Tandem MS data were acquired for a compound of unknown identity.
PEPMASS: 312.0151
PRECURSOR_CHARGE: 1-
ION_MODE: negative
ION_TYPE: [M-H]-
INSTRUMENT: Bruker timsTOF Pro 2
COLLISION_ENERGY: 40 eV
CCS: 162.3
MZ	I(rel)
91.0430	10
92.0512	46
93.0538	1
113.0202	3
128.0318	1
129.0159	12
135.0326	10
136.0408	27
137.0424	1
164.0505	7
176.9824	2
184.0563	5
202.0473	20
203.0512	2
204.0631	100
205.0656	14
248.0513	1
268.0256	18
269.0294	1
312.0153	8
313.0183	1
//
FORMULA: C13H9F2NO4S
SMILES: c1(F)cc(F)cc(S(=O)(=O)Nc2ccc(C(=O)O)cc2)c1
NAME: 4-(3,5-difluorobenzenesulfonamido)benzoic acid
